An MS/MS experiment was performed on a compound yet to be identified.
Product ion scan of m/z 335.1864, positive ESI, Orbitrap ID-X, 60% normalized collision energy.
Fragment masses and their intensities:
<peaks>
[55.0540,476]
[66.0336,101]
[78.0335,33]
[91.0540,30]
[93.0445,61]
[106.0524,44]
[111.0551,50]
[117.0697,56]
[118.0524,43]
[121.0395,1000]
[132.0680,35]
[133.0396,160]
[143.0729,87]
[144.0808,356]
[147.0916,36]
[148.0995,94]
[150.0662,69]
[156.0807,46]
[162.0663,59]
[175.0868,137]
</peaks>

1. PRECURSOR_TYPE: [M+H]+
2. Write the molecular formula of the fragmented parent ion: C20H23N4O+
3. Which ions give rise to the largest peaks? 175.0868 C10H11N2O+, 150.0662 C7H8N3O+, 148.0995 C9H12N2+, 144.0808 C10H10N+, 143.0729 C10H9N+, 133.0396 C7H5N2O+, 121.0395 C6H5N2O+, 55.0540 C4H7+
4. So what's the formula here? C20H22N4O
5. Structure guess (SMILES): c1cc(NCC2CC2)ncc1C(=O)NCCc1c[nH]c2ccccc12
6. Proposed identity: 6-[(cyclopropylmethyl)amino]-N-[2-(1H-indol-3-yl)ethyl]pyridine-3-carboxamide
